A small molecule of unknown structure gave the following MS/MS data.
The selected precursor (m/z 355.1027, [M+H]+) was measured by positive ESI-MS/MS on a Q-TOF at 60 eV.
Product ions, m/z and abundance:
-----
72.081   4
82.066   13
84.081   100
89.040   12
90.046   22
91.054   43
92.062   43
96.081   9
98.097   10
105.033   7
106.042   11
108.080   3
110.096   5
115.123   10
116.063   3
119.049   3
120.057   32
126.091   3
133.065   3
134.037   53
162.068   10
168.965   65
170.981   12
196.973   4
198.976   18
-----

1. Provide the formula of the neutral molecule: C16H23BrN2O2
2. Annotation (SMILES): CNCC1CCN(C(=O)CCOc2ccc(C)cc2Br)C1
